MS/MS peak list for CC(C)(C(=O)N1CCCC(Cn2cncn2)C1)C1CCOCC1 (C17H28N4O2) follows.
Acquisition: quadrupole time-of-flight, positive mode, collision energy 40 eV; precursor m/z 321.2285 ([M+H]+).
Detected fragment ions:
67.055 9
71.050 5
81.070 7
83.050 10
83.086 55
85.066 5
97.102 8
98.098 10
109.102 77
111.081 2
127.112 100
167.130 3
